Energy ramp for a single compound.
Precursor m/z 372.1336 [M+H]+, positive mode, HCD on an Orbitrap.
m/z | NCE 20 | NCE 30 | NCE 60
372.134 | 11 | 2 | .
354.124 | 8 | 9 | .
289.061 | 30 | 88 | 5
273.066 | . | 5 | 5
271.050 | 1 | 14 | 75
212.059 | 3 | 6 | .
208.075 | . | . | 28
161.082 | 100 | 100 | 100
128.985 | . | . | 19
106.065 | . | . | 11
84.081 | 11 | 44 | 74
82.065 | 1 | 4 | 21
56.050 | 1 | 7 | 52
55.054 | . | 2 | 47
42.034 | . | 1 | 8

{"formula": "C17H18ClN7O", "smiles": "C1(n2cc(Cl)c(C(=O)Nc3cn[nH]c3-c3ccccn3)n2)CCNCC1"}
